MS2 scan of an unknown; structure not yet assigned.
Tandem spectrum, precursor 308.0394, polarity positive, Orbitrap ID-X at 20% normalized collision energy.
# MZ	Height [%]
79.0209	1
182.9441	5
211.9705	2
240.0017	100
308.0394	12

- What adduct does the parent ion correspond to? [M+H]+
- Which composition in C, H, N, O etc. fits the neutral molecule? C13H14BrN3O
- Canonical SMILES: O=C(NCCCn1ccnc1)c1ccccc1Br
